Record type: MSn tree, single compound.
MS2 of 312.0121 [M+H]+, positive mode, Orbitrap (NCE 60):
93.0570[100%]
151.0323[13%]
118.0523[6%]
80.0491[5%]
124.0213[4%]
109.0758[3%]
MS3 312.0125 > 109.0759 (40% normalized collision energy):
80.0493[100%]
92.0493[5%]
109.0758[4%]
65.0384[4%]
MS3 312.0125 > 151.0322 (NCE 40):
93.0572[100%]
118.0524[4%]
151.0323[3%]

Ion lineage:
C13H12Cl2N3S+ -(C7H3Cl2NS)-> C6H9N2+
C13H12Cl2N3S+ -(C6H5Cl2N)-> C7H7N2S+
1. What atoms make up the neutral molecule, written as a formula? C13H11Cl2N3S
2. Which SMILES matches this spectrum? Clc1cc(Cl)ccc1NC(=S)NCc1ccncc1
